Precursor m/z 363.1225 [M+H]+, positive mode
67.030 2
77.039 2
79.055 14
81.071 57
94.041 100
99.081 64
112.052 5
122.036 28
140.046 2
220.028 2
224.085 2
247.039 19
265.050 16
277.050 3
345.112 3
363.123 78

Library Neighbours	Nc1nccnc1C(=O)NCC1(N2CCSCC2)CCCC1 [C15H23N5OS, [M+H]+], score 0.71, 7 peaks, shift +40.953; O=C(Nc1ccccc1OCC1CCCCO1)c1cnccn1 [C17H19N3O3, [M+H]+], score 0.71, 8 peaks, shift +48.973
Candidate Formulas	C14H19F5O5 (-0.1 ppm), C17H19ClN4O3 (+1.8 ppm), C15H15FN6O4 (+3.7 ppm), C11H24Cl2N4O5 (+7.9 ppm); 118 CHNOPSFCl formulas within 10 ppm
Formula	C17H19ClN4O3
Precursor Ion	C17H20ClN4O3+
Fragments	265.050 C11H10ClN4O2+, 99.081 C6H11O+, 94.041 C4H4N3+, 81.071 C6H9+, 79.055 C6H7+
Groups	amide, benzene ring, aryl chloride
Smiles	N(C(=O)c1nccnc1N)c1cc(Cl)ccc1OCC1CCCCO1
Name	3-amino-N-{5-chloro-2-[(oxan-2-yl)methoxy]phenyl}pyrazine-2-carboxamide
Instrument	Bruker timsTOF Pro 2
Collision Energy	20/40/60 eV combined
Ccs	192.2
